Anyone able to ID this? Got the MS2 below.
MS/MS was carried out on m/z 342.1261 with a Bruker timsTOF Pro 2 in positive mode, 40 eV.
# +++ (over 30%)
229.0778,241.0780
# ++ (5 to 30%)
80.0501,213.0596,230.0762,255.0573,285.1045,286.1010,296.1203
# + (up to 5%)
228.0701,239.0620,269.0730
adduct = [M+H]+
neutral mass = 341.1176
precursor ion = C18H17FN3O3+
formula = C18H16FN3O3
smiles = CCC(=O)NCC(=O)Nc1ccc2nc(-c3ccc(F)cc3)oc2c1
name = N-({[2-(4-fluorophenyl)-1,3-benzoxazol-6-yl]carbamoyl}methyl)propanamide
